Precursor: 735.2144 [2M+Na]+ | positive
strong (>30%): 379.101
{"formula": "C17H16N4O5", "precursor_ion": "C34H32N8NaO10+", "rdbe": "12", "smiles": "COc1cc(NC(=O)Cn2c(-c3ccccn3)noc2=O)cc(OC)c1", "instrument": "Bruker timsTOF Pro 2", "collision_energy": "60 eV", "ccs": "250.3"}
